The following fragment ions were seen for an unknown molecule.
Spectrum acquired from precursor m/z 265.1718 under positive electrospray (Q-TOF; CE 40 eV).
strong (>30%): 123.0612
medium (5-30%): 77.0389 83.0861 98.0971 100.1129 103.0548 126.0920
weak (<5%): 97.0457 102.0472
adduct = [M+H]+
neutral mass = 264.1638
precursor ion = C15H22FN2O+
fragments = 123.0612 C8H8F+; 100.1129 C6H14N+; 98.0971 C6H12N+; 83.0861 C6H11+; 77.0389 C6H5+
diagnostic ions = 77.0389 = phenyl
formula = C15H21FN2O
rdbe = 6
groups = urea, benzene ring, piperidine, aryl fluoride
smiles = CC1CCCCN1C(=O)NCc1ccc(C)c(F)c1
